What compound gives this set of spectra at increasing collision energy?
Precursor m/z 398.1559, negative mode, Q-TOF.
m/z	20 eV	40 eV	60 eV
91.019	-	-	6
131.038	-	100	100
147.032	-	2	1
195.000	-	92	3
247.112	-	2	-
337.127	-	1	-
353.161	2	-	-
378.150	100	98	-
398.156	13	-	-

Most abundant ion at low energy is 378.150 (C18H24N3O4S-); at high energy it is 131.038 (C8H5NO-).
adduct	[M-H]-
fragments	378.150 C18H24N3O4S-; 195.000 C8H5NO3S-; 131.038 C8H5NO-
formula	C18H26FN3O4S
name	N-(5-{[2-(4-aminooxan-2-yl)piperidin-1-yl]sulfonyl}-2-fluorophenyl)acetamide
smiles	CC(=O)Nc1cc(S(=O)(=O)N2CCCCC2C2CC(N)CCO2)ccc1F
